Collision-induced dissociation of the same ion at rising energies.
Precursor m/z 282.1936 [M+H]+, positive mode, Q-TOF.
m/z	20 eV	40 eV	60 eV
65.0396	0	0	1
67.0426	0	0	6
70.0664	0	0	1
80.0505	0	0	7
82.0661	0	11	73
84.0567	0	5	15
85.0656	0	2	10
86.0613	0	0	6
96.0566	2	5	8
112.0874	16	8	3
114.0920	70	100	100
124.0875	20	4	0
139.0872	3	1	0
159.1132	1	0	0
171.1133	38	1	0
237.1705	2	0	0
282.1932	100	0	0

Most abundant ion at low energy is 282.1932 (C13H24N5O2+); at high energy it is 114.0920 (C6H12NO+).
Assign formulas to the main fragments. 171.1133 C8H15N2O2+; 124.0875 C6H10N3+; 114.0920 C6H12NO+; 112.0874 C5H10N3+; 84.0567 C3H6N3+; 82.0661 C5H8N+. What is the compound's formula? C13H23N5O2. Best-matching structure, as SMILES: N1(Cc2c(C)nnn2CC)CCCC1(COC)C(N)=O. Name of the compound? 1-[(1-ethyl-4-methyl-1H-1,2,3-triazol-5-yl)methyl]-2-(methoxymethyl)pyrrolidine-2-carboxamide.
